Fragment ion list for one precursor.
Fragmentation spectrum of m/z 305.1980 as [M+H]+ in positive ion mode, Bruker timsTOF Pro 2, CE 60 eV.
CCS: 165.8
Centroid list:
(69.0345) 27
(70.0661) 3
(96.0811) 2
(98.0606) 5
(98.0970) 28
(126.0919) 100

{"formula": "C16H24N4O2", "smiles": "C1CCC(=O)N1C(CC)C(=O)N(C)c1cccnc1N(C)C"}
